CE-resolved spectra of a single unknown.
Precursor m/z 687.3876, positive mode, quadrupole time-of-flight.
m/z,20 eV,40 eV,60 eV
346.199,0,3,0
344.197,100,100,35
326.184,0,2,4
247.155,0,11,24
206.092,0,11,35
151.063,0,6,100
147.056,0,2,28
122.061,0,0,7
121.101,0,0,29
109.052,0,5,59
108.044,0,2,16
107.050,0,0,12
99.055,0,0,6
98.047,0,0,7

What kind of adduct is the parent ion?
[2M+H]+
Formula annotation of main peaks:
344.197 C19H26N3O3+, 206.092 C10H12N3O2+, 147.056 C8H7N2O+, 121.101 C9H13+, 108.044 C6H6NO+, 107.050 C7H7O+
Neutral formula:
C19H25N3O3
Output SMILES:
Cc1nnc(COc2ccc(NC(=O)CCC3CCCCC3)cc2)o1
